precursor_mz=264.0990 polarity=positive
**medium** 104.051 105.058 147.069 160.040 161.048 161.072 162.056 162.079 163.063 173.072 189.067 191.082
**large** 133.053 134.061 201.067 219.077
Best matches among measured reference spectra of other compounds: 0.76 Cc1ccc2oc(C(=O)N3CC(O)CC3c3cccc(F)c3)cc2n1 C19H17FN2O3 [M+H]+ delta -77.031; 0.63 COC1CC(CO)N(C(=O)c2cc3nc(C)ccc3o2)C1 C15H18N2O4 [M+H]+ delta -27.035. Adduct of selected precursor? [M+H]+. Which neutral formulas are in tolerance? C10H18NO5P (-2.0 ppm), C11H18ClNO4 (-2.7 ppm), C12H13N3O4 (+4.2 ppm); 21 CHNOPSFCl formulas within 10 ppm. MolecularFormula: C12H13N3O4. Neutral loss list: CH3NO (formamide (or NH3 + CO)) to 219.077. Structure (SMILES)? Cc1ccc2oc(C(=O)NC(CO)C(N)=O)cc2n1. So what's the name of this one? (2S)-3-hydroxy-2-({5-methylfuro[3,2-b]pyridin-2-yl}formamido)propanamide. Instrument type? Bruker timsTOF Pro 2. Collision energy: 40 eV.
